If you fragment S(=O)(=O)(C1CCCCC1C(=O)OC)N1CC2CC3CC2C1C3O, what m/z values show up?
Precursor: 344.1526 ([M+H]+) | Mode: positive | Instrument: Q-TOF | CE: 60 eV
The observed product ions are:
67.054 3 C5H7+
68.049 9
77.038 12 C6H5+
79.054 32 C6H7+
80.049 2
81.070 100 C6H9+
91.054 7 C7H7+
93.070 19 C7H9+
95.086 3 C7H11+
105.070 8 C8H9+
109.065 2 C7H9O+
122.097 10 C8H12N+
138.091 2 C8H12NO+
140.107 13 C8H14NO+
166.086 2
CCS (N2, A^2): 171.9
